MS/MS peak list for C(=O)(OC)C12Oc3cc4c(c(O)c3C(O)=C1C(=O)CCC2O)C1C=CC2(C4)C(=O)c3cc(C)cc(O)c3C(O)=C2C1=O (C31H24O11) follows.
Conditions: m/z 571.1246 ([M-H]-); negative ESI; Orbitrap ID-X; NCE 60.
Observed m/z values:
289.0852 26
307.0959 15
329.0802 17
333.0747 34
345.0744 16
357.0745 100
373.0694 22
374.0779 15
